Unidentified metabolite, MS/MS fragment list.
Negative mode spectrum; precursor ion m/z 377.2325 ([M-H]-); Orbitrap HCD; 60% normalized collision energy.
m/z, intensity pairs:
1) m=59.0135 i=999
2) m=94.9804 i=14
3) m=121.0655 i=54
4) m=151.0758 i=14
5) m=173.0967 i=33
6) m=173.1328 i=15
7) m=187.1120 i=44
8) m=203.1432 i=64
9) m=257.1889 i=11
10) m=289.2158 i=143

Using [M-H]-, the arithmetic 377.2325 + 1.0073 gives 378.2398 Da for M.
14 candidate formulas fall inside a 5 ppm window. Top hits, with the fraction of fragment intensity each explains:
C16H35N4O4P +0.5 ppm, 88%
C22H34O5 -2.2 ppm, 98%
C18H30N6O3 +4.9 ppm, 89%
Note: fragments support C22H34O5 best. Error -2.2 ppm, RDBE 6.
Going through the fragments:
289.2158 C19H29O2-, loss of C3H4O3
203.1432 C14H19O-, loss of C8H14O4
187.1120 C13H15O-, loss of C9H18O4
173.0967 C12H13O-, loss of C10H20O4
121.0655 C8H9O-, loss of C14H24O4
59.0135 C2H3O2-, loss of C20H30O3; acetate or sugar cross-ring ion
For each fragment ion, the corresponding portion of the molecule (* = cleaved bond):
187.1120 *C1=CC(=O)CC2C1(C)CCC(C)C2(*)C
All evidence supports C22H34O5 with the connectivity C(OC(C)=O)C1=CC(=O)CC2C1(C)CCC(C)C2(C)CCC(C)CC(=O)O.
